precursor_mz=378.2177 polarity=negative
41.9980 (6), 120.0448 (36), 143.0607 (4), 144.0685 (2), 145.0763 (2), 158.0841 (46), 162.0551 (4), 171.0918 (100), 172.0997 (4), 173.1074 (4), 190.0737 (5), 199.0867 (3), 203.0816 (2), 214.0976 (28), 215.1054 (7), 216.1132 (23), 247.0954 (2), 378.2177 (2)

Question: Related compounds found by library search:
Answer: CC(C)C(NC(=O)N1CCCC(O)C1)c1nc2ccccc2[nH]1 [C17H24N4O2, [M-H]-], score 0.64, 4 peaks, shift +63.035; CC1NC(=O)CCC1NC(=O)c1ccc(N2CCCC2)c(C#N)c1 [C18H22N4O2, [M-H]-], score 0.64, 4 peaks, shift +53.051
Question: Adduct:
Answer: [M-H]-
Question: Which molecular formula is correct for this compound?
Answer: C23H29N3O2
Question: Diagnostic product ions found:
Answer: 41.9980 = cyanate
Question: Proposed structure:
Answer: CCCCOc1ccc(CNC(=O)CCc2ccc3nc(CC)[nH]c3c2)cc1
Question: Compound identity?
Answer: N-[(4-BUTOXYPHENYL)METHYL]-3-(2-ETHYL-1H-1,3-BENZODIAZOL-5-YL)PROPANAMIDE
Question: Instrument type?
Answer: Orbitrap ID-X
Question: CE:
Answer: NCE 60
